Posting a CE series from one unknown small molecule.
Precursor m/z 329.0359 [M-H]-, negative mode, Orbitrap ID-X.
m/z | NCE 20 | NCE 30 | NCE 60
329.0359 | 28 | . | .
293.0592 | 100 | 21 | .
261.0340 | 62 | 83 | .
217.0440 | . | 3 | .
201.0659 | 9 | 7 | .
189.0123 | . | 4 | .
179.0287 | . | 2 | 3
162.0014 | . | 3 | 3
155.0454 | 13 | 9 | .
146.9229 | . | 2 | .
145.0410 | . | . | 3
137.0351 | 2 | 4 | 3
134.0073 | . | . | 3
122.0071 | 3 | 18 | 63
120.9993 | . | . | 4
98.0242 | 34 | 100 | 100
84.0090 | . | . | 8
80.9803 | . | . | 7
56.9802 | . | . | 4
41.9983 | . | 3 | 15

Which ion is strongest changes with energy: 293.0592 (C13H13N2O4S-) at the low end, 98.0242 (C4H4NO2-) at the high end.
formula	C13H15ClN2O4S
smiles	COC(CNC(=O)CN1C(=O)CCC1=O)c1ccc(Cl)s1
